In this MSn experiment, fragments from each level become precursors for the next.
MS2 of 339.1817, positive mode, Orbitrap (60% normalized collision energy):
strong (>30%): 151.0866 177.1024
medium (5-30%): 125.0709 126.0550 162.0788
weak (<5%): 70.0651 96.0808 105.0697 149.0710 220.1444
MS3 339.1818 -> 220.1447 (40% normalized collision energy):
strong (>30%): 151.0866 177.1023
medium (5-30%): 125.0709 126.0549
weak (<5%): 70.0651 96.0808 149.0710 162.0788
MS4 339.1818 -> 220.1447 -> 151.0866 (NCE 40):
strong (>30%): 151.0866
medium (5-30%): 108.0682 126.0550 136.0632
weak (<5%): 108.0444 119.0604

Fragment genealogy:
C19H23N4O2+ -(C7H5NO)-> C12H18N3O+ -(C4H7N)-> C8H11N2O+
Adduct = [M+H]+
Formula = C19H22N4O2
Smiles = COc1ccnc(N2CCN(C(C)c3nc4ccccc4o3)CC2)c1
